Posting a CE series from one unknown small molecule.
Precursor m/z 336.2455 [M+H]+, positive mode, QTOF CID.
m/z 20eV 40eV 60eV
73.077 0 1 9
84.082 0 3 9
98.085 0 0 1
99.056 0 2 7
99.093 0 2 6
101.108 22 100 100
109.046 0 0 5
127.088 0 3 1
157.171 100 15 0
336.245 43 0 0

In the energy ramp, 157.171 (C9H21N2+) starts as the base peak and 101.108 (C5H13N2+) ends as it.
FRAGMENTS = 157.171 C9H21N2+, 101.108 C5H13N2+
FORMULA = C19H30FN3O
SMILES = CC(Cc1ccc(F)cc1)NC(=O)N1CCCN(C(C)(C)C)CC1
